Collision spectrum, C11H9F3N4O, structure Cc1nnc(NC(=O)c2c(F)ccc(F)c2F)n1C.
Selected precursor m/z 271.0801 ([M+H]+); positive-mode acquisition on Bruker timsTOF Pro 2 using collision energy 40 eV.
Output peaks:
159.0060 (100, C7H2F3O+), 131.0109 (19, C6H2F3+), 114.0667 (3), 96.0561 (4, C4H6N3+), 81.0141 (2)
Collision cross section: 152.0
